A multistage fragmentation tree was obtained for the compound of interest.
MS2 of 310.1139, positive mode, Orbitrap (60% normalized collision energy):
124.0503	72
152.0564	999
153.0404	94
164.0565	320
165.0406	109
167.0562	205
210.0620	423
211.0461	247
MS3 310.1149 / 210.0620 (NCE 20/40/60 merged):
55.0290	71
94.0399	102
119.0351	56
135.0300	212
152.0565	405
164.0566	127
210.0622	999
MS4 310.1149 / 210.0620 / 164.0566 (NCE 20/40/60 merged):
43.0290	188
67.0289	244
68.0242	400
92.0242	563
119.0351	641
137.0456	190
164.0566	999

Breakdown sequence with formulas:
C12H16N5O5+, minus C5H8O2 gives C7H8N5O3+, minus CH2O2 gives C6H6N5O+
adduct: [M+H]+
formula: C12H15N5O5
smiles: CC(C)(C)OC(=O)Nc1nc(=O)c2ncn(CC(=O)O)c2[nH]1
